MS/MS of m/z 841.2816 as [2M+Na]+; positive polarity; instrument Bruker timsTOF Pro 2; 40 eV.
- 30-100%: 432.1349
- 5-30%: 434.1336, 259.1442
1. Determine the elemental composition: C22H23N3O3S
2. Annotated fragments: 259.1442 C15H19N2O2+
3. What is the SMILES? O=C(C1CN(Cc2cc(-c3cccs3)on2)c2ccccc2O1)N1CCCCC1
